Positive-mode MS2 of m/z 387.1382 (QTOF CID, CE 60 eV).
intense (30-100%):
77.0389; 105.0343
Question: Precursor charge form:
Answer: [M+H]+
Question: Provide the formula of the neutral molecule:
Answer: C20H22N2O4S
Question: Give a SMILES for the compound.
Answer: CS(=O)(=O)c1ccccc1NC(=O)C1CCCN(C(=O)c2ccccc2)C1
Question: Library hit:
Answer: 1-benzoyl-N-(2-methanesulfonylphenyl)piperidine-3-carboxamide
